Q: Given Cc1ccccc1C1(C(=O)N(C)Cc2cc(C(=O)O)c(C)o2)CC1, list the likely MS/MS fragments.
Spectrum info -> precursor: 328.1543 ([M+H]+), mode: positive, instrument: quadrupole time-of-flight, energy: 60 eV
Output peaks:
121.0291:100 91.0553:54 139.0399:30 131.0863:29 93.0346:19 79.0189:18 116.0632:16 129.0707:13 115.0552:8 105.0705:4 128.0628:2
